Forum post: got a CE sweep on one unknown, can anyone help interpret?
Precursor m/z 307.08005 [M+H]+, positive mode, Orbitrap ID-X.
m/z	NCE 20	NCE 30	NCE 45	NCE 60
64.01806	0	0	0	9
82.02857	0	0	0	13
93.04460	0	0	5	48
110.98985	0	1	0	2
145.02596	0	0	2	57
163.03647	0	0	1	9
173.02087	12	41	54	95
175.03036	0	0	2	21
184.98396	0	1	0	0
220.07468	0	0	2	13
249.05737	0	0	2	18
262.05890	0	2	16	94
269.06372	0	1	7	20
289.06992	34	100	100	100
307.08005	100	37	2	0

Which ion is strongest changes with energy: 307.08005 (C14H10F3N4O+) at the low end, 289.06992 (C14H8F3N4+) at the high end.
1. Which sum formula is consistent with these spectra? C14H9F3N4O
2. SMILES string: O=C(Nc1cccn2cnnc12)c1cccc(C(F)(F)F)c1
3. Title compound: N-{[1,2,4]TRIAZOLO[4,3-A]PYRIDIN-8-YL}-3-(TRIFLUOROMETHYL)BENZAMIDE
